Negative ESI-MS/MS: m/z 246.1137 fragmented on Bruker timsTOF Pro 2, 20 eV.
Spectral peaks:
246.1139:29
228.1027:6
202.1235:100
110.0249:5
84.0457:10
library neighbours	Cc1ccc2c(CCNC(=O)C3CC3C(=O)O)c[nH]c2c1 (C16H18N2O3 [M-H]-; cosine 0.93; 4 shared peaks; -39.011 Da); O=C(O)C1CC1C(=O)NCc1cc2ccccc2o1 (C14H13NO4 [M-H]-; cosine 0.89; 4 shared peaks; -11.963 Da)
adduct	[M-H]-
neutral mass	247.1208
candidate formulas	C14H17NO3 (+0.5 ppm), C7H17N7OS (-2.2 ppm), C9H18ClN5O (+4.0 ppm), C9H17F4NO2 (+5.8 ppm); 9 CHNOPSFCl formulas within 10 ppm
formula	C14H17NO3
precursor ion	C14H16NO3-
fragments	228.1027 C14H14NO2-, 202.1235 C13H16NO-, 84.0457 C4H6NO-
smiles	O=C(O)C1CC1C(=O)NCCCc1ccccc1
name	2-[(3-phenylpropyl)carbamoyl]cyclopropane-1-carboxylic acid
